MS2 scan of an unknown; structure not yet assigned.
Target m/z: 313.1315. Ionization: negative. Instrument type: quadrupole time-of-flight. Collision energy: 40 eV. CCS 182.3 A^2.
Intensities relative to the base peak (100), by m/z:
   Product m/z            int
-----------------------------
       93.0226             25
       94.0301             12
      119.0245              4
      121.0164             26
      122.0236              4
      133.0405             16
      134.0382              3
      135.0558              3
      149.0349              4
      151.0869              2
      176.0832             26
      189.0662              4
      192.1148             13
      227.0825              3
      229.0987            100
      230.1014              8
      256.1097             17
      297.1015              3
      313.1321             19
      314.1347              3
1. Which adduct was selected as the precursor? [M-H]-
2. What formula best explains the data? C16H18N4O3
3. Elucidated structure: c1(C23CCCC2CN(C(=O)c2ccc(O)nc2)C3)nc(C)no1
4. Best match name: 5-[(3aR,6aR)-3a-(3-methyl-1,2,4-oxadiazol-5-yl)-octahydrocyclopenta[c]pyrrole-2-carbonyl]pyridin-2-ol
